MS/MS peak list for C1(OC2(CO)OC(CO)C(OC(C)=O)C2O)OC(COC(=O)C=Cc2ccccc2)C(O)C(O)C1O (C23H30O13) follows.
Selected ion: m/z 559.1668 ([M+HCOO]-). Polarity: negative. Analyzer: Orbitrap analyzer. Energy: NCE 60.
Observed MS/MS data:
TALL, >30%: 59.013 [C2H3O2-]; 147.045 [C9H7O2-]
MEDIUM, 5-30%: 71.014 [C3H3O2-]; 85.029 [C4H5O2-]; 103.055 [C8H7-]; 161.060 [C10H9O2-]
SHORT, <5%: 83.014 [C4H3O2-]; 87.009 [C3H3O3-]; 99.008 [C4H3O3-]; 101.024 [C4H5O3-]; 113.024 [C5H5O3-]
